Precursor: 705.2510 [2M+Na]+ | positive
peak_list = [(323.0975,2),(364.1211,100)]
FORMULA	C17H19N5OS
PRECURSOR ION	C34H38N10NaO2S2+
INSTRUMENT	Bruker timsTOF Pro 2
COLLISION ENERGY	60 eV
CCS	266.2
